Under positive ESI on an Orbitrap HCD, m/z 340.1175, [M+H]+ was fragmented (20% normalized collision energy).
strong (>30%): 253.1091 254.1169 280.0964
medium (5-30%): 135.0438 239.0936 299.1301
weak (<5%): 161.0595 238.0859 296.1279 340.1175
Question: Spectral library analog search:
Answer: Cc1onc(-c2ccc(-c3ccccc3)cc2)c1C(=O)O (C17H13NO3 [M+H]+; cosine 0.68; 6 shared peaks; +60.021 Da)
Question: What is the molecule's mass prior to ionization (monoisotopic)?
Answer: 339.1107
Question: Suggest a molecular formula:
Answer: C19H17NO5
Question: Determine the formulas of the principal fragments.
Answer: 280.0964 C17H14NO3+; 254.1169 C16H16NO2+; 239.0936 C15H13NO2+
Question: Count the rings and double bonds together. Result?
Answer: 12
Question: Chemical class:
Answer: Phenol ethers / Anisoles
Question: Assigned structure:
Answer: COc1ccc(-c2noc(CC(=O)O)c2-c2ccc(OC)cc2)cc1
Question: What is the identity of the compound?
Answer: mofezolac
